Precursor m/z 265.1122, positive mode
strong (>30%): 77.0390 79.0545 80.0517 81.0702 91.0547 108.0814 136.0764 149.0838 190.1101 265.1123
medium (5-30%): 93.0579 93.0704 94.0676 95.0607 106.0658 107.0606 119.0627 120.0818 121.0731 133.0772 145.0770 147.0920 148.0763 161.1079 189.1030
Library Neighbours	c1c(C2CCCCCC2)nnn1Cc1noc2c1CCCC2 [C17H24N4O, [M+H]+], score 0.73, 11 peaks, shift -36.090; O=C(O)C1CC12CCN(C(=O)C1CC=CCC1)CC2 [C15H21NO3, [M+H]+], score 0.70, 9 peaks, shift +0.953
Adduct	[M+H]+
Formula	C12H16N4OS
Smiles	c12onc(Cn3cc(CSC)nn3)c1CCCC2
Instrument	Bruker timsTOF Pro 2
Collision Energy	20/40/60 eV combined
Ccs	164.4
